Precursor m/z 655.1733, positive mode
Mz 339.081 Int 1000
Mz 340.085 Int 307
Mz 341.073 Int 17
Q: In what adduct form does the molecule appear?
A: [2M+Na]+
Q: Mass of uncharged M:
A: 316.0915
Q: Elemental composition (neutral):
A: C13H20N2O3S2
Q: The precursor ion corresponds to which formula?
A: C26H40N4NaO6S4+
Q: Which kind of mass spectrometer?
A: Bruker timsTOF Pro 2
Q: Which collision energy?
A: 20 eV
Q: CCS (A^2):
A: 237.6
